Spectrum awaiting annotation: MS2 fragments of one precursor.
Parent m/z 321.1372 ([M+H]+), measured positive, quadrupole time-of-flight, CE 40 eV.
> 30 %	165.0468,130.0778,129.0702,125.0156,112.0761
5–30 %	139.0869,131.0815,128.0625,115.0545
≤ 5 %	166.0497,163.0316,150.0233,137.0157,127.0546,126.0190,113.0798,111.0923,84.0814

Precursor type [M+H]+; M(neutral) = 321.1372 - 1.0073 = 320.1299 Da.
Elemental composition C17H21ClN2O2 (+2.4 ppm, RDBE 8), picked from 48 formulas within 10 ppm.
Fragment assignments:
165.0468 C10H10Cl+, loss of C7H12N2O2
130.0778 C10H10+, loss of C7H12ClN2O2
129.0702 C10H9+, loss of C7H13ClN2O2
125.0156 C7H6Cl+, loss of C10H16N2O2; chlorobenzyl
112.0761 C6H10NO+, loss of C11H12ClNO
Interpreted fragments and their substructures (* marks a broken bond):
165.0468 *C1CC(c2cccc(Cl)c2)C1
130.0778 *c1cccc(C2CC(*)C2)c1
129.0702 *c1cccc(C2CC(*)C2)c1
125.0156 *C(*)c1cccc(Cl)c1
The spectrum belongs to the C17H21ClN2O2 compound c1ccc(C2CC(NC(=O)C3(C)CCN(C)C3=O)C2)cc1Cl.
